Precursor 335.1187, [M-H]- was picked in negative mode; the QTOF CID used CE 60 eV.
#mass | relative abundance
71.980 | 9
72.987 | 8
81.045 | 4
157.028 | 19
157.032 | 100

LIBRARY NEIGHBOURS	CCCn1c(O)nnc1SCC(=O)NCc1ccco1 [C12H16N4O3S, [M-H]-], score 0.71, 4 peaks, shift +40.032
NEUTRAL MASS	336.1256
FORMULA	C15H20N4O3S
SMILES	COc1ccc(CNC(=O)CSc2n[nH]c(=O)n2CCC)cc1
NAME	N-[(4-methoxyphenyl)methyl]-2-[(5-oxo-4-propyl-4,5-dihydro-1H-1,2,4-triazol-3-yl)sulfanyl]acetamide
